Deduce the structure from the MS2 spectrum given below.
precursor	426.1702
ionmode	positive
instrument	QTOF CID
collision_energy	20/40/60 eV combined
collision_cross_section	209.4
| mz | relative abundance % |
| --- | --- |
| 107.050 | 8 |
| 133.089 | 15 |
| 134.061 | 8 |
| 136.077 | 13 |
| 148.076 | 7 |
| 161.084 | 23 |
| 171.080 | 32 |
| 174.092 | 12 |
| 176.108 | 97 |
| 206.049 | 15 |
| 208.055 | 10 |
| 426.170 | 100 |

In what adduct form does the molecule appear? [M+H]+. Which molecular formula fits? C22H24ClN5O2. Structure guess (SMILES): COc1cccc(N2CCC(NC(=O)c3nc(-n4nc(C)cc4C)ccc3Cl)C2)c1.
